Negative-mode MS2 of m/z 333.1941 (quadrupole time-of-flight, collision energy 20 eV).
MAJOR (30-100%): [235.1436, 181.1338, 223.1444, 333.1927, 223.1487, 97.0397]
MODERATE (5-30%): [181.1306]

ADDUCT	[M-H]-
FORMULA	C17H26N4O3
RDBE	7
GROUPS	amide
SMILES	Cc1noc(CCCC(=O)NC2(C(=O)NCC3CC3)CCCC2)n1
